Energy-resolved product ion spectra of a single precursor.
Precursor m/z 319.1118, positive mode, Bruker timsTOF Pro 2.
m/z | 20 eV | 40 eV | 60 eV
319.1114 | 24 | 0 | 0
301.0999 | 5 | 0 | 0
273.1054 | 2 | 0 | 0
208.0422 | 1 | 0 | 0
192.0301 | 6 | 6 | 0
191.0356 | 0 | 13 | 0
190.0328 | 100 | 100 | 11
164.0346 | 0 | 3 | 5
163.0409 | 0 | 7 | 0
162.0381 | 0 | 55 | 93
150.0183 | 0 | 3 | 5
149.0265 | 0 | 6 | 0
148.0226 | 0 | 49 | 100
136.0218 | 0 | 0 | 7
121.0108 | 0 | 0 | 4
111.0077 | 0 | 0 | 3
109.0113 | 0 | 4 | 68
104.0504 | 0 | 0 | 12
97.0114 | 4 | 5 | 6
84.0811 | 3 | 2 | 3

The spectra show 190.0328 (C10H8NOS+) as the strongest signal at low energy, with 148.0226 (C8H6NS+) taking its place at high energy.
Give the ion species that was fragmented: [M+H]+. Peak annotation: 190.0328 C10H8NOS+; 162.0381 C9H8NS+; 148.0226 C8H6NS+; 104.0504 C7H6N+. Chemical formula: C16H18N2O3S. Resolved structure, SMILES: O=C(CCc1nc2ccccc2s1)NC1(C(=O)O)CCCC1. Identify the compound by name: 1-[3-(1,3-benzothiazol-2-yl)propanamido]cyclopentane-1-carboxylic acid.
